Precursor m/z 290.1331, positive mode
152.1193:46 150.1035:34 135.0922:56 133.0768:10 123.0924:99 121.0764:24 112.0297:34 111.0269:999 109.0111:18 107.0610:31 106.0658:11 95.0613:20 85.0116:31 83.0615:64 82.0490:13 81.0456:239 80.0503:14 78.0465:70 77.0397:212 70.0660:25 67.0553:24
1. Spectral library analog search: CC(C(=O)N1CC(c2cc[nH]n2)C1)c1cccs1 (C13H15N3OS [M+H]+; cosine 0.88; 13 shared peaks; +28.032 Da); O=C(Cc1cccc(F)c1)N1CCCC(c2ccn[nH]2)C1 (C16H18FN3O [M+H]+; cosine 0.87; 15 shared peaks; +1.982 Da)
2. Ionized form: [M+H]+
3. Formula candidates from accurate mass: C12H20FN3O2S (-0.7 ppm), C15H19N3OS (+3.3 ppm), C12H23N3OS2 (-8.4 ppm), C17H20ClNO (+8.6 ppm), C7H18ClF2N7O (+10.0 ppm); 27 CHNOPSFCl formulas within 10 ppm
4. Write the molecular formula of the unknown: C15H19N3OS
5. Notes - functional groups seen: amide, piperidine, thiophene, pyrazole
6. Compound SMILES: CC(C(=O)N1CCCC(c2ccn[nH]2)C1)c1cccs1
7. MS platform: Bruker timsTOF Pro 2
8. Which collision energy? 60 eV
9. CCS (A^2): 161.2
